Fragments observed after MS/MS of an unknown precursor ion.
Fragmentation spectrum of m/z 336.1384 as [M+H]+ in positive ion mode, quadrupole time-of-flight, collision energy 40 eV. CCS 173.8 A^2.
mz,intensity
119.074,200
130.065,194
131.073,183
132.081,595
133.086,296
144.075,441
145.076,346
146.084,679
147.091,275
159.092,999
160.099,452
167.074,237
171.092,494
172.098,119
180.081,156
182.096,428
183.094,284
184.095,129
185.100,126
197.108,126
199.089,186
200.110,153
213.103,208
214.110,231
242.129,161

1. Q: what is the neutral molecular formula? C16H21N3O3S
2. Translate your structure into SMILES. CCS(=O)(=O)N1CCc2c(cccc2NCc2cc(C)on2)C1
